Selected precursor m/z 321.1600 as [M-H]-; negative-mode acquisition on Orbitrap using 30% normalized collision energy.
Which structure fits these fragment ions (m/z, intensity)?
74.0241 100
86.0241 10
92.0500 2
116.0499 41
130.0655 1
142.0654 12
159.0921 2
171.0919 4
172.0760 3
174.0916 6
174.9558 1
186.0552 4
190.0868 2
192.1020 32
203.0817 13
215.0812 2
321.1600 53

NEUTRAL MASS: 322.1681
PRECURSOR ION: C20H21N2O2-
FRAGMENTS: 203.0817 C11H11N2O2-; 192.1020 C11H14NO2-; 186.0552 C11H8NO2-; 174.0916 C11H12NO-; 142.0654 C10H8N-; 116.0499 C8H6N-; 86.0241 C3H4NO2-; 74.0241 C2H4NO2-
DIAGNOSTIC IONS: 74.0241 = glycinate
FORMULA: C20H22N2O2
RDBE: 11
GROUPS: carboxylic acid, secondary amine, benzene ring, indole
NAME: N-(2-phenylpropyl)tryptophan
SMILES: CC(CNC(Cc1c[nH]c2ccccc12)C(=O)O)c1ccccc1
